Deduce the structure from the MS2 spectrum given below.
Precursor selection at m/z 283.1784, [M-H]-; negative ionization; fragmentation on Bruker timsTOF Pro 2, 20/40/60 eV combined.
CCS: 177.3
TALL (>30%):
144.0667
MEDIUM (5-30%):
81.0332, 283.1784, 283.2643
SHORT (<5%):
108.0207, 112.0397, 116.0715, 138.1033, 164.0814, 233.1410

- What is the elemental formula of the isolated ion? C13H23N4O3-
- Which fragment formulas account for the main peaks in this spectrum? 144.0667 C6H10NO3-; 81.0332 C5H5O-
- From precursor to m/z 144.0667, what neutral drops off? C7H13N3
- What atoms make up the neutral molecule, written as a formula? C13H24N4O3
- Unsaturation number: 4
- Candidate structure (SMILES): COCCC(CO)NC(=O)Nc1cnn(C(C)(C)C)c1
